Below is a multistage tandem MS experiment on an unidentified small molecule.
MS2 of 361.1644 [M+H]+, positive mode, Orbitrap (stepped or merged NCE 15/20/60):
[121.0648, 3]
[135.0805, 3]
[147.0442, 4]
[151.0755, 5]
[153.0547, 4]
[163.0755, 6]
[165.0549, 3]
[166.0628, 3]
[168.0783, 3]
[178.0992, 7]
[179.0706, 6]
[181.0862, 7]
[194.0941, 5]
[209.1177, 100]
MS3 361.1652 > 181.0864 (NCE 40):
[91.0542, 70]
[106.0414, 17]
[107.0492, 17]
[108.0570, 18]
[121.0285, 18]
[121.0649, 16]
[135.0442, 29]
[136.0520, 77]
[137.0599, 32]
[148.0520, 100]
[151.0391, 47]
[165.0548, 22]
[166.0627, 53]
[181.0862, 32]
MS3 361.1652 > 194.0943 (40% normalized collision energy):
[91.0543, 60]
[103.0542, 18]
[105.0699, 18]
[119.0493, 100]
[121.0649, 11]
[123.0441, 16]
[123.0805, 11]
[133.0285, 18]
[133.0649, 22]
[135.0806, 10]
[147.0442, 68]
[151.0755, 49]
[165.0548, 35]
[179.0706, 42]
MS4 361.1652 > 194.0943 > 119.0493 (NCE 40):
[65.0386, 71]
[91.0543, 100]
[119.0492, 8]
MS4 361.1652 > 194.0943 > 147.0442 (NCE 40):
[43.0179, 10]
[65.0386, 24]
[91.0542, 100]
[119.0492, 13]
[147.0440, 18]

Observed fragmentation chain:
C20H25O6+ -(C10H12O3)-> C10H13O3+
C20H25O6+ -(C9H11O3)-> C11H14O3+ -(C3H7O2)-> C8H7O+
C20H25O6+ -(C9H11O3)-> C11H14O3+ -(C2H7O)-> C9H7O2+
{"formula": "C20H24O6", "smiles": "COc1cc(C=O)ccc1OC(C)Cc1cc(OC)c(OC)c(OC)c1"}
